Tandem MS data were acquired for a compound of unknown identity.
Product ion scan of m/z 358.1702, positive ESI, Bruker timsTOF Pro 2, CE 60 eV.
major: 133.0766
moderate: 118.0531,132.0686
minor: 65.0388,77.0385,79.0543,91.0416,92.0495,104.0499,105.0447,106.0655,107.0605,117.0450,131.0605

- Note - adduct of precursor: [M+H]+
- What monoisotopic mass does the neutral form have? 357.1623
- Deduce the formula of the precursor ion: C18H24N5OS+
- What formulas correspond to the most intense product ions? 133.0766 C8H9N2+; 132.0686 C8H8N2+; 118.0531 C7H6N2+; 106.0655 C7H8N+; 79.0543 C6H7+
- So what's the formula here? C18H23N5OS
- Anyone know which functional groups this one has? amide, tertiary amine, nitrile, pyrrolidine, thiazole
- Give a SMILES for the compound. CC(=O)NC1(c2nc(C)cs2)CCN(Cc2cc(C#N)n(C)c2C)C1
